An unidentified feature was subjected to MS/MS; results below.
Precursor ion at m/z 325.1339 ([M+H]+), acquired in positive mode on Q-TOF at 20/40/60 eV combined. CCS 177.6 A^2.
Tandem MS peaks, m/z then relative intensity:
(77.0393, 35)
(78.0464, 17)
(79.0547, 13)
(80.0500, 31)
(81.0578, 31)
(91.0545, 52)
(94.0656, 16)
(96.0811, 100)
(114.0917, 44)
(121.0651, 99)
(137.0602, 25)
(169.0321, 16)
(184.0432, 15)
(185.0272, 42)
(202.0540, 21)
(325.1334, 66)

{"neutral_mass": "324.1256", "fragments": "185.0272 C8H9O3S+; 121.0651 C8H9O+; 91.0545 C7H7+", "formula": "C14H20N4O3S", "groups": "methoxy, sulfonamide, benzene ring", "smiles": "COc1ccc(S(=O)(=O)NCc2cn(C(C)C)nn2)c(C)c1", "name": "4-methoxy-2-methyl-N-{[1-(propan-2-yl)-1H-1,2,3-triazol-4-yl]methyl}benzene-1-sulfonamide"}
